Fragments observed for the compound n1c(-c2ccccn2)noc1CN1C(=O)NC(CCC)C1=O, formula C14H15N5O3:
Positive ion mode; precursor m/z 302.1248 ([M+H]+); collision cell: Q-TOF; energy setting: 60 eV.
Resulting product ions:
mz,RA,assignment
78.0342,1000,C5H4N+
84.0811,209,C5H10N+
103.0182,140,
105.0453,446,
120.0562,253,
125.0641,161,
139.0673,152,
Collision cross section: 176.1
